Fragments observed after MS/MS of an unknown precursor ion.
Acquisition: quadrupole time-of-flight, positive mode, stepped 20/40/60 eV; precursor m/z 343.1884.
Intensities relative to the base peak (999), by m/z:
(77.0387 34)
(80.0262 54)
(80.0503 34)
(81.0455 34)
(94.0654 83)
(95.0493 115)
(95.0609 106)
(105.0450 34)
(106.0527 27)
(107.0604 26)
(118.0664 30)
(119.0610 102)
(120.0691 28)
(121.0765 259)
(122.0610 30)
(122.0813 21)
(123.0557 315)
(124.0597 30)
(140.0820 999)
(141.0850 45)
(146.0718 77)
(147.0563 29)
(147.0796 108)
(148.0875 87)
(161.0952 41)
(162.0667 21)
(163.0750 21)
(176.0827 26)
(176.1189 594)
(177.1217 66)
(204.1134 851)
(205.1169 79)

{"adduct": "[M+H]+", "formula": "C17H22N6O2", "smiles": "c1cc(C2C(NCc3ccc(OC)nn3)CC(=O)N2C2CC2)n(C)n1", "name": "(4R,5R)-1-cyclopropyl-4-{[(6-methoxypyridazin-3-yl)methyl]amino}-5-(1-methyl-1H-pyrazol-5-yl)pyrrolidin-2-one"}
